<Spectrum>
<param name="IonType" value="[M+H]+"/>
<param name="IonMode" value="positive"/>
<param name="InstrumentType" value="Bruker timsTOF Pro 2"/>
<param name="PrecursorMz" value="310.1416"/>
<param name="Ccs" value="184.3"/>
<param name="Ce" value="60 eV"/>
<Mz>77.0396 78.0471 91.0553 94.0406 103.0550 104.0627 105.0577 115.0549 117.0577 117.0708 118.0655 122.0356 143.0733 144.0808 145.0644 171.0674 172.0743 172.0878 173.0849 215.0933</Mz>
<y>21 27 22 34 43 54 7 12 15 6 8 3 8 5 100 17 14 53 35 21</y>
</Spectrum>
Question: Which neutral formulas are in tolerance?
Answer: C12H24NO6P (+0.6 ppm), C17H18F3NO (+0.9 ppm), C15H15N7O (+1.7 ppm), C11H21ClFN5O2 (-7.9 ppm); 32 CHNOPSFCl formulas within 10 ppm
Question: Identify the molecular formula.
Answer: C15H15N7O
Question: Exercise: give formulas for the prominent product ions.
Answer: 215.0933 C11H11N4O+; 172.0878 C10H10N3+; 104.0627 C8H8+; 103.0550 C8H7+; 94.0406 C4H4N3+; 91.0553 C7H7+; 78.0471 C6H6+; 77.0396 C6H5+
Question: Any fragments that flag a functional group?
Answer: 91.0553 = benzyl/tropylium, 77.0396 = phenyl
Question: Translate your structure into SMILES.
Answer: CC(NC(=O)c1nccnc1N)c1ccc(-n2ccnn2)cc1
